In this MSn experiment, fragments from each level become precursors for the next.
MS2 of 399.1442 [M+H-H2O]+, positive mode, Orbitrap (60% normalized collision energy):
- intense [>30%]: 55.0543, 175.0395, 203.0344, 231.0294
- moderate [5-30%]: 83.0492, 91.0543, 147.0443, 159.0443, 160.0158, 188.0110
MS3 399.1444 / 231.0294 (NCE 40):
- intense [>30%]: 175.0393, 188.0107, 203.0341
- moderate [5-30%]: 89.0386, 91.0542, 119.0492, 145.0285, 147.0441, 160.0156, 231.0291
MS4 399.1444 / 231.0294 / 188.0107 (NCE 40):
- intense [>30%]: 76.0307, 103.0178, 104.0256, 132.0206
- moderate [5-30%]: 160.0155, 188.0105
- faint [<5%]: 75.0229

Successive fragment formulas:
C22H23O7+, minus C10H16O2 gives C12H7O5+, minus C2H3O gives C10H4O4+
Composition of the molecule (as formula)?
C22H24O8
Report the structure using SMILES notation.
O(C)c1c2ccoc2c(OCC(OC(=O)C(C)=CC)C(C)(C)O)c2oc(=O)ccc12
